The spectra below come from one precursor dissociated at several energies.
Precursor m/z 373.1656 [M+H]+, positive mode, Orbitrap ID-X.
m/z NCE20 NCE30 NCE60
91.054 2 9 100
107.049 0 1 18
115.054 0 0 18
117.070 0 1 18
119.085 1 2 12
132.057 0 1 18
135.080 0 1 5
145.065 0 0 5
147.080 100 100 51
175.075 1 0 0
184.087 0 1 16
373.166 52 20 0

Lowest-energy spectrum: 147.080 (C10H11O+) on top. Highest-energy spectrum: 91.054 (C7H7+) on top.
FRAGMENTS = 147.080 C10H11O+, 132.057 C9H8O+, 119.085 C9H11+, 117.070 C9H9+, 115.054 C9H7+, 107.049 C7H7O+, 91.054 C7H7+
FORMULA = C22H20N4O2
SMILES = COc1ccc(C2(c3nc(-c4cccc(-c5ccnn5C)c4)no3)CC2)cc1
